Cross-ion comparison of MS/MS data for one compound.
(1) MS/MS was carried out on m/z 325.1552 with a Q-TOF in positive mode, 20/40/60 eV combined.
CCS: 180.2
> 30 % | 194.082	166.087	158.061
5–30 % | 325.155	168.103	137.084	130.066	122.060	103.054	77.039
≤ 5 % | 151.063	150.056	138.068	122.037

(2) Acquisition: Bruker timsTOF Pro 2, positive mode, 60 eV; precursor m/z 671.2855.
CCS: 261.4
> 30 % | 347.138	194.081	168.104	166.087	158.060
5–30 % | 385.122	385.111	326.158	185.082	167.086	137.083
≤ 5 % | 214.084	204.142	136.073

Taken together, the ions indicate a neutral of 324.1479 from 325.1552 as [M+H]+; 324.1481 from 671.2855 as [2M+Na]+.
Chemical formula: C19H20N2O3. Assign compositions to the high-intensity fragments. from the [M+H]+ precursor, 194.082 C10H12NO3+; 168.103 C9H14NO2+; 166.087 C9H12NO2+; 158.061 C10H8NO+; 130.066 C9H8N+. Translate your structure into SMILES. COc1ccc(N(C)C(=O)c2c(C)[nH]c3ccccc23)cc1OC.
